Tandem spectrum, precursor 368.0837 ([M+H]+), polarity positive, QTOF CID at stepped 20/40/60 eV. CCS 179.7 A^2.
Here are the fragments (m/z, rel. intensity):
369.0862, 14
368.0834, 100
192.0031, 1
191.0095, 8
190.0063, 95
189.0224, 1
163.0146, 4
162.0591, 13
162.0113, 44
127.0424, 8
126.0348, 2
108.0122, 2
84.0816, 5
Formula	C16H18ClN3O3S
Smiles	CS(=O)(=O)N1CCCC1CNC(=O)c1cc(Cl)cc2cccnc12
